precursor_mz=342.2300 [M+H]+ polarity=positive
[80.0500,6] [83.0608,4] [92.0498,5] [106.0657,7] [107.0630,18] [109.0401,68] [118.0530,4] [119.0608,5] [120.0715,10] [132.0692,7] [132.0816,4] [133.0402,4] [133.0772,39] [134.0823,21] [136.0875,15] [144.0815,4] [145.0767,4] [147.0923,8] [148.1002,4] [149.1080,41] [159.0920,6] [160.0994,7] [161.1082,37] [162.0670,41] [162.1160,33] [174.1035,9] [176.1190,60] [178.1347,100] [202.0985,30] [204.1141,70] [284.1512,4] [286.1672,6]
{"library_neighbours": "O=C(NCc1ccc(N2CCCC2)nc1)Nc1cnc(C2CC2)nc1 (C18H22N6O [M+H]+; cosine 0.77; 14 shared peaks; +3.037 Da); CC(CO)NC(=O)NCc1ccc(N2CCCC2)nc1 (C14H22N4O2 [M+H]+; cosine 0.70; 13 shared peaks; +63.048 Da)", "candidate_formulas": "C16H28FN5O2 (+0.1 ppm), C19H27N5O (+3.4 ppm), C14H33FN3O3P (-4.8 ppm); 17 CHNOPSFCl formulas within 10 ppm", "formula": "C19H27N5O", "precursor_ion": "C19H28N5O+", "fragments": "204.1141 C11H14N3O+, 178.1347 C10H16N3+, 109.0401 C5H5N2O+", "smiles": "Cc1cc(C(=O)NCc2ccnc(N3CCCC3)c2)nn1C(C)(C)C", "instrument": "Bruker timsTOF Pro 2", "collision_energy": "60 eV"}
